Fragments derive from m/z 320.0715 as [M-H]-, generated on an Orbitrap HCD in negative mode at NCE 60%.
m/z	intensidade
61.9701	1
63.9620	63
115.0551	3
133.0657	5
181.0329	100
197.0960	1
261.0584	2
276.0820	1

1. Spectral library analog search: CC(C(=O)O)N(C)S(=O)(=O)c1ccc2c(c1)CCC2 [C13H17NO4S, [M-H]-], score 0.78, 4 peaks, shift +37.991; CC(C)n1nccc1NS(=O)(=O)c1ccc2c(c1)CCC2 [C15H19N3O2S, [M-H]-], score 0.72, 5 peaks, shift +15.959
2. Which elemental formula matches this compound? C14H15N3O4S
3. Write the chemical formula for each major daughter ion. 181.0329 C9H9O2S-, 115.0551 C9H7-, 63.9620 O2S-
4. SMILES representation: Cn1ncc(NS(=O)(=O)c2ccc3c(c2)CCC3)c1C(=O)O
5. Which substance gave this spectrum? 4-(2,3-dihydro-1H-indene-5-sulfonamido)-1-methyl-1H-pyrazole-5-carboxylic acid
